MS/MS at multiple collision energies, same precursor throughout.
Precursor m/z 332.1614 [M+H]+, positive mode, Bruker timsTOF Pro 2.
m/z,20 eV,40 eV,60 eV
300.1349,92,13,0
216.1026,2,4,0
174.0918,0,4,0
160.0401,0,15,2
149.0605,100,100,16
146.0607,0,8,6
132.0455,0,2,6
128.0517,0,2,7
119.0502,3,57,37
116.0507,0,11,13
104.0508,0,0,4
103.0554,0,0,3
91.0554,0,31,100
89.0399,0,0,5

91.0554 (C7H7+) becomes the base peak at high energy, while 149.0605 (C9H9O2+) holds that role at low energy.
Fragments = 300.1349 C16H18N3O3+, 160.0401 C9H6NO2+, 149.0605 C9H9O2+, 119.0502 C8H7O+, 116.0507 C8H6N+, 91.0554 C7H7+
Formula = C17H21N3O4
Smiles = COCc1ccccc1C(=O)N1CC(C)OC(c2nnc(C)o2)C1
Name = (2R,6R)-4-[2-(methoxymethyl)benzoyl]-2-methyl-6-(5-methyl-1,3,4-oxadiazol-2-yl)morpholine
